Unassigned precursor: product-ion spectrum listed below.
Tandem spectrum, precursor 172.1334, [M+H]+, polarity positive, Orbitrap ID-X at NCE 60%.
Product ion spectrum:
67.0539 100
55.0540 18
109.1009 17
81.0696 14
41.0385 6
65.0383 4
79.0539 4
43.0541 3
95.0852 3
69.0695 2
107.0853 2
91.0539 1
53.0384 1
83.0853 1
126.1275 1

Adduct [M+H]+ -> M = 172.1334 - 1.0073 = 171.1261 Da
Only C9H17NO2 satisfies the 5 ppm criterion, deviating by +1.1 ppm (RDBE 2).
Fragment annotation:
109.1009 C8H13+, loss of CH5NO2
81.0696 C6H9+, loss of C3H9NO2
79.0539 C6H7+, loss of C3H11NO2
67.0539 C5H7+, loss of C4H11NO2
65.0383 C5H5+, loss of C4H13NO2
55.0540 C4H7+, loss of C5H11NO2
41.0385 C3H5+, loss of C6H13NO2
Interpreted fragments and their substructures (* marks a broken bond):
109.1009 *C(*)C1CCCC(C)C1
81.0696 *C1CCCC(*)C1
79.0539 *C1CCCC(*)C1
It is 2-amino-2-(3-methylcyclohexyl)acetic Acid, C9H17NO2; SMILES string CC1CCCC(C(N)C(=O)O)C1.
